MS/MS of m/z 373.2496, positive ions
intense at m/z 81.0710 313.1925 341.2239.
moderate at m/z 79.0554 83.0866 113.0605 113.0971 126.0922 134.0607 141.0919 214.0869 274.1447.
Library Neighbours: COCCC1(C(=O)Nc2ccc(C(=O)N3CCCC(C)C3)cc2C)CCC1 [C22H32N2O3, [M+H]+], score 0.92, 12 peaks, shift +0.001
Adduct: [M+H]+
Neutral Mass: 372.2413
Candidate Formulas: C22H32N2O3 (+2.8 ppm), C11H32N8O6 (-5.8 ppm), C22H35ClF2 (+7.5 ppm); 29 CHNOPSFCl formulas within 10 ppm
Formula: C22H32N2O3
Fragments: 341.2239 C21H29N2O2+; 313.1925 C19H25N2O2+; 81.0710 C6H9+
Neutral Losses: CH4O (methanol) to 341.2239
Smiles: C1CCC1(CCOC)C(=O)Nc1ccc(C(=O)N2CCC(C)CC2)cc1C
Instrument: Bruker timsTOF Pro 2
Collision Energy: 40 eV
Ccs: 201.2
